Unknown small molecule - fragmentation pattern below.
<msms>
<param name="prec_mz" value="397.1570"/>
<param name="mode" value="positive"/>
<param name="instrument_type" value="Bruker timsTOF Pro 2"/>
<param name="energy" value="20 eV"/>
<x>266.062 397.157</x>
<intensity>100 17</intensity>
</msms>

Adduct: [M+H]+. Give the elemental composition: C22H21FN2O4. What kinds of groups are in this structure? ester; amide; benzene ring; aryl fluoride. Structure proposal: CCN(CC)C(=O)COC(=O)c1ccccc1-c1ncc(-c2ccc(F)cc2)o1.
